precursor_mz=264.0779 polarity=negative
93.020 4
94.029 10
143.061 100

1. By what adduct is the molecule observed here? [M-H]-
2. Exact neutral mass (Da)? 265.0851
3. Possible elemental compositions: C15H11N3O2 (+0.2 ppm), C7H12F5N3O2 (+0.8 ppm), C12H15ClF3N (+2.5 ppm), C7H15F4N3OS (-7.6 ppm), C9H13F2N3O4 (-8.4 ppm); 23 CHNOPSFCl formulas within 10 ppm
4. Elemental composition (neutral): C15H11N3O2
5. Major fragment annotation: 143.061 C9H7N2-; 94.029 C5H4NO-; 93.020 C5H3NO-
6. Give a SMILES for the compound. O=C(Nc1cccc2cccnc12)c1ccc(=O)[nH]c1
7. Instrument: Bruker timsTOF Pro 2
8. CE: 40 eV
9. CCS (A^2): 239.9
